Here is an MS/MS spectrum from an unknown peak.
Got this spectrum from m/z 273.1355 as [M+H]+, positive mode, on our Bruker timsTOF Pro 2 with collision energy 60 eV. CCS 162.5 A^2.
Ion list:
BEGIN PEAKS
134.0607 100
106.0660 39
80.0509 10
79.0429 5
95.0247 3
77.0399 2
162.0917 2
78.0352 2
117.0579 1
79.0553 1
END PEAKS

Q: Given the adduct [M+H]+, what is the neutral mass? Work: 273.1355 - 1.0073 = 272.1282 Da.
Candidates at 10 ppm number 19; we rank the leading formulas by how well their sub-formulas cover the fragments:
C11H17FN4O3 -0.9 ppm, 100%
C12H21N2O3P -2.8 ppm, 100%
C14H16N4O2 +3.3 ppm, 100%
C9H17ClN8 +6.4 ppm, 100%
Fragment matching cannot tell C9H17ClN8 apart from C14H16N4O2; the correct formula is C14H16N4O2 (+3.3 ppm, RDBE 9).
Assigned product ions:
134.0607 C8H8NO+, loss of C6H9N3O
106.0660 C7H8N+, loss of C7H9N3O2
80.0509 C5H6N+, loss of C9H11N3O2
79.0429 C5H5N+, loss of C9H12N3O2
Putative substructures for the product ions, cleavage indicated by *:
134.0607 *CCOC(*)c1ccncc1
80.0509 *c1ccncc1
79.0429 *c1ccncc1
Pretty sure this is N-[(2R,3S)-2-(pyridin-4-yl)oxan-3-yl]-1H-pyrazole-3-carboxamide, C14H16N4O2, SMILES O=C(NC1CCCOC1c1ccncc1)c1cc[nH]n1.
